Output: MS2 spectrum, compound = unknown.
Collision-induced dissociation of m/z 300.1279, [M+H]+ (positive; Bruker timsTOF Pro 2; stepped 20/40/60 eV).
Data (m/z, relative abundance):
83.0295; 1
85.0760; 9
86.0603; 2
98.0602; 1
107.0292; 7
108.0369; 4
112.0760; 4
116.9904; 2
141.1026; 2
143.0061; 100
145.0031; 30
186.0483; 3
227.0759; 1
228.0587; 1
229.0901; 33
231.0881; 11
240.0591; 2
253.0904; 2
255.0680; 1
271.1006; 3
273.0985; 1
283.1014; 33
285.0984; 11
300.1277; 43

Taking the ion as [M+H]+, the neutral mass is 300.1279 - 1.0073 = 299.1206 Da.
My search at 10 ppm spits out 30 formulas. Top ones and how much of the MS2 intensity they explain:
C9H16F3N5O3 +0.3 ppm, 64%
C14H19ClFN3O +1.9 ppm, 91%
C13H19FN3O2P +2.4 ppm, 79%
C12H15F2N5O2 +4.2 ppm, 79%
The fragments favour C14H19ClFN3O (+1.9 ppm; RDBE 6).
Fragment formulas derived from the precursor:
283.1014 C14H17ClFN2O+, loss of ammonia (H3N)
229.0901 C11H15ClFN2+, loss of C3H5NO
143.0061 C7H5ClF+, loss of C7H15N3O
107.0292 C7H4F+, loss of C7H16ClN3O
85.0760 C4H9N2+, loss of C10H11ClFNO
It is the C14H19ClFN3O compound drawn as NCCC(=O)N1CCN(Cc2c(F)cccc2Cl)CC1.
